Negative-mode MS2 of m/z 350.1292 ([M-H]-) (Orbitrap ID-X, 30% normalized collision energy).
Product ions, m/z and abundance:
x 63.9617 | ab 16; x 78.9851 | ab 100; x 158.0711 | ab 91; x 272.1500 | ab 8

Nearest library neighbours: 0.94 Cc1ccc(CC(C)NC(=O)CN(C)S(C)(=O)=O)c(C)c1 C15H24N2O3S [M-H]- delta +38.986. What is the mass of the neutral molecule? 351.1365. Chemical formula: C15H21N5O3S. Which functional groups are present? amide, sulfonamide, pyridine, pyrazole. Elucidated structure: Cc1cc(-c2ccncc2)nn1CCNC(=O)CN(C)S(C)(=O)=O.
